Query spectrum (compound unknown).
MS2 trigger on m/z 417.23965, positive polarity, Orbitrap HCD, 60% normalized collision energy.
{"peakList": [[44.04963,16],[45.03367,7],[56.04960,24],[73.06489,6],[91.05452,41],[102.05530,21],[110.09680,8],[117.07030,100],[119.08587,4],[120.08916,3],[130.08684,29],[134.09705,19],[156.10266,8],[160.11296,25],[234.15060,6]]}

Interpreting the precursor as [M+H]+ gives M = 417.23965 - 1.0073, i.e. 416.2324 Da.
How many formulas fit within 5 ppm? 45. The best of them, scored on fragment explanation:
C20H33FN2O6 +0.3 ppm, 99%
C16H32N8O3S +1.4 ppm, 99%
C23H32N2O5 +3.0 ppm, 99%
Rather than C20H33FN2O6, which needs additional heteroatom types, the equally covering C23H32N2O5 is selected (+3.0 ppm, RDBE 9).
Top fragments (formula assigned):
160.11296 C11H14N+, loss of C12H19NO5
130.08684 C6H12NO2+, loss of C17H21NO3
117.07030 C9H9+, loss of C14H24N2O5
91.05452 C7H7+, loss of C16H26N2O5; benzyl/tropylium
56.04960 C3H6N+, loss of C20H27NO5
For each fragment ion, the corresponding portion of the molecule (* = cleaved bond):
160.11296 *C(C)NC(*)CCc1ccccc1
117.07030 *C(*)CCc1ccccc1
91.05452 *Cc1ccccc1
Taken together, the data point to Ramipril (Altace) (C23H32N2O5; CCOC(=O)C(CCc1ccccc1)NC(C)C(=O)N1C(C(=O)O)CC2CCCC21).
Which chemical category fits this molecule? Carboxylic acids and derivatives / Amino acids, peptides, and analogues
